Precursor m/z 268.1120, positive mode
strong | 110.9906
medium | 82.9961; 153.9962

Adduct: [M+H]+
Candidate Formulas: C20H13N (-0.3 ppm), C12H14F5N (+0.3 ppm), C9H18FN3O3S (-2.1 ppm), C12H17N3O2S (+2.2 ppm), C7H18ClN7S (+5.4 ppm); 19 CHNOPSFCl formulas within 10 ppm
Formula: C12H17N3O2S
Smiles: CNC1CCCN(C(=O)c2ccc(C(N)=O)s2)C1
Instrument: Bruker timsTOF Pro 2
Collision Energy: 60 eV
Ccs: 164.2
